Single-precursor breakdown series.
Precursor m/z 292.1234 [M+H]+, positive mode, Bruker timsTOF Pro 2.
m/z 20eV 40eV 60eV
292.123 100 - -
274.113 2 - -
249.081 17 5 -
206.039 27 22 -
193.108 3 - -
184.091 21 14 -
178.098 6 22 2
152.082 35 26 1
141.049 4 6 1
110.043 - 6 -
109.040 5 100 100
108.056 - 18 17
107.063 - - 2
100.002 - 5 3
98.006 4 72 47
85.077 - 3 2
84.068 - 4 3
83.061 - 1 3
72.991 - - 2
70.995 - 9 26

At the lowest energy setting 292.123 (C13H18N5OS+) is the base peak; at the highest, 109.040 (C5H5N2O+) is.
Interpreted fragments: 249.081 C11H13N4OS+; 184.091 C8H14N3S+; 178.098 C9H12N3O+; 152.082 C7H10N3O+; 109.040 C5H5N2O+; 108.056 C5H6N3+; 98.006 C4H4NS+
State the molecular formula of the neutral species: C13H17N5OS
Assigned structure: Cc1cc(C(=O)N2CCN(Cc3cscn3)CC2)[nH]n1
